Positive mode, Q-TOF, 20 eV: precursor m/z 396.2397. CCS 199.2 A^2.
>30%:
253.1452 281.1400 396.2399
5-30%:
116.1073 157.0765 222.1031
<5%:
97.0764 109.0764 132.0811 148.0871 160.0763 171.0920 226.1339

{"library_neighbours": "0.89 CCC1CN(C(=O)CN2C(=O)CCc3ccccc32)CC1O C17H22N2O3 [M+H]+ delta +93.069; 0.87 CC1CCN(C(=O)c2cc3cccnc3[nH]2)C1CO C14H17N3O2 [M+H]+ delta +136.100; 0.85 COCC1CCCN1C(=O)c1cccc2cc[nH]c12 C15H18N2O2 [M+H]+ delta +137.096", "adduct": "[M+H]+", "formula": "C22H29N5O2", "precursor_ion": "C22H30N5O2+", "fragments": "281.1400 C16H17N4O+; 253.1452 C15H17N4+; 226.1339 C14H16N3+; 222.1031 C14H12N3+; 157.0765 C10H9N2+; 132.0811 C9H10N+; 116.1073 C6H14NO+", "smiles": "Cc1c(-c2cc(CNc3ccccc3CN3CCC(CO)CC3)on2)cnn1C"}
